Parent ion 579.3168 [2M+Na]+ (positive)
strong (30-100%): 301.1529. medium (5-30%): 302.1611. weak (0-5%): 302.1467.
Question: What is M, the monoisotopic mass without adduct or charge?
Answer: 278.1630
Question: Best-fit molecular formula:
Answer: C15H22N2O3
Question: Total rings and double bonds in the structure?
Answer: 6
Question: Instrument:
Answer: Bruker timsTOF Pro 2
Question: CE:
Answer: 20/40/60 eV combined
Question: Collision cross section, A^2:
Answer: 234.0
